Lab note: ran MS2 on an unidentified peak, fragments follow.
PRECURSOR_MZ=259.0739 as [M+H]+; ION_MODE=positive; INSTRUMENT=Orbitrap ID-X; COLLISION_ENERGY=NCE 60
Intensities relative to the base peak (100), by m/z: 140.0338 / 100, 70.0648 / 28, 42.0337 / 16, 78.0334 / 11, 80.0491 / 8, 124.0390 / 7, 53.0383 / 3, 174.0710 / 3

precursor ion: C10H15N2O4S+
fragments: 78.0334 C5H4N+, 70.0648 C4H8N+, 42.0337 C2H4N+
diagnostic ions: 70.0648 = pyrrolinium (proline/pyrrolidine immonium)
formula: C10H14N2O4S
smiles: Cn1cc(S(=O)(=O)N2CCCC2)cc1C(=O)O
